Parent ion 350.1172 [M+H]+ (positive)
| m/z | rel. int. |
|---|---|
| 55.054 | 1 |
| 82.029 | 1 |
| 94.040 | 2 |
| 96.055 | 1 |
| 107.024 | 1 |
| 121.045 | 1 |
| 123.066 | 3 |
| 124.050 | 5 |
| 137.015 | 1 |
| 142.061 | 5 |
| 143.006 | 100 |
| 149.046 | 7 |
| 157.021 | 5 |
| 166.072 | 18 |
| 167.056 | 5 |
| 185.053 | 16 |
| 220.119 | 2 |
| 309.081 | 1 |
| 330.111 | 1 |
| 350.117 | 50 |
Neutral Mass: 349.1106
Formula: C16H17ClFN5O
Fragments: 185.053 C10H11ClF+; 166.072 C6H8N5O+; 149.046 C6H5N4O+; 143.006 C7H5ClF+
Smiles: CC(C)C(Nc1nc2c(cnn2C)c(=O)[nH]1)c1ccc(Cl)cc1F
Instrument: Orbitrap ID-X
Collision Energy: merged NCE 15/20/60
